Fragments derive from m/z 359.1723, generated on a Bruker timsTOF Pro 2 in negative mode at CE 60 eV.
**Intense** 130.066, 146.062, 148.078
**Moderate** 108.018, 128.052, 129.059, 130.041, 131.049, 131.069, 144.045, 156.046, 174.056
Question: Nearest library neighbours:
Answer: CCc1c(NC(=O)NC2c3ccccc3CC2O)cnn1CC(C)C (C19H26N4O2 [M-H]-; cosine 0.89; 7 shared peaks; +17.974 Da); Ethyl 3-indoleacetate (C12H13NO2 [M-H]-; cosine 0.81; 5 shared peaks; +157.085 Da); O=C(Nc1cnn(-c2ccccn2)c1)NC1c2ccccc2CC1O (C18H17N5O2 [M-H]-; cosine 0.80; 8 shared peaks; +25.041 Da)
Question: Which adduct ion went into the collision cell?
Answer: [M+HCOO]-
Question: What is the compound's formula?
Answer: C17H22N4O2
Question: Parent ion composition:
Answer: C18H23N4O4-
Question: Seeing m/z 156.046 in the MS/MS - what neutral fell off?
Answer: C8H17N3O3
Question: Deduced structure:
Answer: CC(C)Cn1cc(NC(=O)NC2c3ccccc3CC2O)cn1
